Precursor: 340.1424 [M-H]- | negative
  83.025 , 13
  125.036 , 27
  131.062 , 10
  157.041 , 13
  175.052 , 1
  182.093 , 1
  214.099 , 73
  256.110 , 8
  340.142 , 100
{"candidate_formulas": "C12H22F3N5OS (-0.1 ppm), C10H25ClN7O2P (+0.3 ppm), C17H19N5O3 (+2.6 ppm), C17H19F4N3 (-5.4 ppm), C14H29ClNO4P (-7.6 ppm); 43 CHNOPSFCl formulas within 10 ppm", "formula": "C17H19N5O3", "fragments": "214.099 C12H12N3O-; 157.041 C9H5N2O-; 125.036 C5H5N2O2-", "smiles": "Cc1nnc(C2CN(C(=O)Cc3n[nH]c4ccccc34)CC(C)O2)o1", "name": "2-(1H-indazol-3-yl)-1-[(2R,6R)-2-methyl-6-(5-methyl-1,3,4-oxadiazol-2-yl)morpholin-4-yl]ethan-1-one", "instrument": "Bruker timsTOF Pro 2", "collision_energy": "20 eV", "ccs": "180.2"}
